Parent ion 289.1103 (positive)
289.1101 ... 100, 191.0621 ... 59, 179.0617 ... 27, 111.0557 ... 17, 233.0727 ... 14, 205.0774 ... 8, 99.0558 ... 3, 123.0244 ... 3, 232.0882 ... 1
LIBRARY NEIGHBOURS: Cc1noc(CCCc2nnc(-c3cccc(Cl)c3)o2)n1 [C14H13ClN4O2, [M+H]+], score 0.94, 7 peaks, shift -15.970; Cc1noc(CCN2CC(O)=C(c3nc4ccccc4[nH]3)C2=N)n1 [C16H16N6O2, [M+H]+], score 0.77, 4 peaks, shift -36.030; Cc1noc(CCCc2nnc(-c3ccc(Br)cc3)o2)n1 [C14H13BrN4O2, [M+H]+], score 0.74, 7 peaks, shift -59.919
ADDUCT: [M+H]+
CANDIDATE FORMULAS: C16H17ClN2O (+0.3 ppm), C11H22F2O2S2 (+0.3 ppm), C14H13FN4O2 (+2.7 ppm), C10H18F2O7 (+3.3 ppm), C15H22Cl2O (-6.1 ppm); 38 CHNOPSFCl formulas within 10 ppm
FORMULA: C14H13FN4O2
FRAGMENTS: 205.0774 C11H10FN2O+, 191.0621 C10H8FN2O+, 179.0617 C9H8FN2O+, 111.0557 C5H7N2O+, 99.0558 C4H7N2O+
NAME: 2-(2-fluorophenyl)-5-[3-(3-methyl-1,2,4-oxadiazol-5-yl)propyl]-1,3,4-oxadiazole
SMILES: Cc1noc(CCCc2nnc(-c3ccccc3F)o2)n1
INSTRUMENT: Bruker timsTOF Pro 2
COLLISION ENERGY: 20 eV
CCS: 165.2
